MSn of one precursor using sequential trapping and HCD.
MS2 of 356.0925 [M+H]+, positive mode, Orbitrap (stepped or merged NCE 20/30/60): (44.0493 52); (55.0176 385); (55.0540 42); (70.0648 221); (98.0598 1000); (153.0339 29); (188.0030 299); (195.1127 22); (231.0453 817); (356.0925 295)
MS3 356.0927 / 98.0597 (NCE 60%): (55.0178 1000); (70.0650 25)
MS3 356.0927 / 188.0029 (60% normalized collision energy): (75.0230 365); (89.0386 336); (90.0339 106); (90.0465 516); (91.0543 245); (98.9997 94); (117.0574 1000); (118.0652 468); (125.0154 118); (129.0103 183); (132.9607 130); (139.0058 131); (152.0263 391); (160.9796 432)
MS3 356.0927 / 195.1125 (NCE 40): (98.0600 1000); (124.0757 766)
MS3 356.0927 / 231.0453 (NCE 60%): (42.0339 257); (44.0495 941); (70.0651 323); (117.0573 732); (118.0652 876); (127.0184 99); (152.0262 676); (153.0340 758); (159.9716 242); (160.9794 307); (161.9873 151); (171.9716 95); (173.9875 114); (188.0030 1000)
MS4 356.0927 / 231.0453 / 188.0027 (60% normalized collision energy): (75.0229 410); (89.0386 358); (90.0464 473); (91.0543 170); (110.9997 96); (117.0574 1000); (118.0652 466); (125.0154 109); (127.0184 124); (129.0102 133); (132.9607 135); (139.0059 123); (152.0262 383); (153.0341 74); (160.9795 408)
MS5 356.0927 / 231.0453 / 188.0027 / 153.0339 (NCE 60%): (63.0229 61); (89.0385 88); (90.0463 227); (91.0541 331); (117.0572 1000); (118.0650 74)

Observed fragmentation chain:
C16H20Cl2N3O2+, minus C11H12Cl2N2O gives C5H8NO+
C16H20Cl2N3O2+, minus C8H12N2O2 gives C8H8Cl2N+
C16H20Cl2N3O2+, minus C6H5Cl2N gives C10H15N2O2+
C16H20Cl2N3O2+, minus C6H7NO2 gives C10H13Cl2N2+, minus C2H5N gives C8H8Cl2N+, minus Cl gives C8H8ClN+
Empirical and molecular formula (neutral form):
C16H19Cl2N3O2
SMILES:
O=C1CCCC(C(=O)N2CCN(c3c(Cl)cccc3Cl)CC2)N1
